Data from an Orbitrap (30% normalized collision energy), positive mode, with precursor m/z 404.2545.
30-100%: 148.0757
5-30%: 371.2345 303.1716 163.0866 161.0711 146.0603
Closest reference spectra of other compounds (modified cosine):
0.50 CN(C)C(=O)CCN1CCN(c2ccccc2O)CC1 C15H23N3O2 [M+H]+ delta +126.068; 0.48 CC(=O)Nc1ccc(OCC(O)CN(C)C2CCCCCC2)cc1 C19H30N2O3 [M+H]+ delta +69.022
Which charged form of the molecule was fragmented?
[M+H]+
What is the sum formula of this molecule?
C22H33N3O4
Formula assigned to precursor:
C22H34N3O4+
Peak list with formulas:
303.1716 C17H23N2O3+; 163.0866 C9H11N2O+; 161.0711 C9H9N2O+; 148.0757 C9H10NO+; 146.0603 C9H8NO+
Which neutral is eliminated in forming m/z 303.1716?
C5H11NO
SMILES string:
O=C(CCc1ccc(CNC(C(=O)OC2CCCC2)C2CCCCC2)cn1)NO
Name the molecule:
HDAC-IN-3
